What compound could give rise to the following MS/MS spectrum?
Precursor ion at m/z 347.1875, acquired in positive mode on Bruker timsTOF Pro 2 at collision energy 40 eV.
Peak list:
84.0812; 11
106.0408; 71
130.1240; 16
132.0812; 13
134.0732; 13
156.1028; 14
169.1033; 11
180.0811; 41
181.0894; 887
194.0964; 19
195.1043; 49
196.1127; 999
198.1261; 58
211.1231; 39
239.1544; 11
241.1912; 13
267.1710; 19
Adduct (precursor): [M+H]+
Provide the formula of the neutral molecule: C21H22N4O
Which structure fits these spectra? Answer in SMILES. CCN(C(=O)c1cnccn1)C(c1cccnc1)c1cc(C)cc(C)c1
